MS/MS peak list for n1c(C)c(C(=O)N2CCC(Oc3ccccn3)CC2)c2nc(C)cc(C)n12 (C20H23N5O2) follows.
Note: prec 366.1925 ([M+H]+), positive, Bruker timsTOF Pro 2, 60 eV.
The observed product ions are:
92.0499 | 2 <C6H6N+>
93.0452 | 3
107.0609 | 11
133.0764 | 25 <C8H9N2+>
134.0741 | 6
160.0872 | 17 <C9H10N3+>
188.0822 | 100 <C10H10N3O+>
Collision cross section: 187.2
